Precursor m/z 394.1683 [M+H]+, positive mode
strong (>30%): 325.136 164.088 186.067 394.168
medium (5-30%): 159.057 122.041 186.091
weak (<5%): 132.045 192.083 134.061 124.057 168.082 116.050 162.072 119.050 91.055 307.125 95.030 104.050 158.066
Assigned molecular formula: C21H20FN5O2. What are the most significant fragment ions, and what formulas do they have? 325.136 C19H18FN2O2+, 164.088 C10H11FN+, 122.041 C7H5FN+. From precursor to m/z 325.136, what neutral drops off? C2H3N3. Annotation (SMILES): O=C(NC1CCCN(c2ccccc2F)C1=O)c1ccccc1Cn1cncn1. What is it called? N-[1-(2-fluorophenyl)-2-oxopiperidin-3-yl]-2-[(1H-1,2,4-triazol-1-yl)methyl]benzamide. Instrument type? Bruker timsTOF Pro 2. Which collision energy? 20/40/60 eV combined. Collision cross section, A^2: 185.3.
